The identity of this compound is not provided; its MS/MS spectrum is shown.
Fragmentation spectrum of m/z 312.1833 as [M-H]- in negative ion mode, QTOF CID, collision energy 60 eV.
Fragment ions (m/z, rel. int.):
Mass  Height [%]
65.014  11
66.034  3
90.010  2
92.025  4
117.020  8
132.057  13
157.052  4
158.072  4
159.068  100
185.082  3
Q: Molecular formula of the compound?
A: C17H23N5O
Q: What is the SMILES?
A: c1(NC2CCC(=O)NC2C(C)(C)C)cc(C#N)nc(C2CC2)n1
